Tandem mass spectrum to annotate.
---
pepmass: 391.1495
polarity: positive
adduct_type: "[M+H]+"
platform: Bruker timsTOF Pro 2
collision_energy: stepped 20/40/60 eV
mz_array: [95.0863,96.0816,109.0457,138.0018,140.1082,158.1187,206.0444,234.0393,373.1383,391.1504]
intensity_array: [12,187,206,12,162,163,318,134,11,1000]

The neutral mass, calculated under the [M+H]+ assumption, is 391.1495 - 1.0073 = 390.1422 Da.
Of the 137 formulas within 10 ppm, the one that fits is C20H23FN2O3S (+2.3 ppm, RDBE 10).
Given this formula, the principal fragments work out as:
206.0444 C11H9FNS+, loss of C9H15NO3
158.1187 C8H16NO2+, loss of C12H8FNOS
140.1082 C8H14NO+, loss of C12H10FNO2S
109.0457 C7H6F+, loss of C13H18N2O3S; fluorobenzyl
96.0816 C6H10N+, loss of C14H14FNO3S
Here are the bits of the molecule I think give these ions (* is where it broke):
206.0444 *Cc1csc(Cc2ccc(F)cc2)n1
158.1187 *N1CCCC(CCC(=O)O)C1
109.0457 *Cc1ccc(F)cc1
96.0816 *CC1CCCN(*)C1
Structure: O=C(O)CCC1CCCN(C(=O)Cc2csc(Cc3ccc(F)cc3)n2)C1 (C20H23FN2O3S).
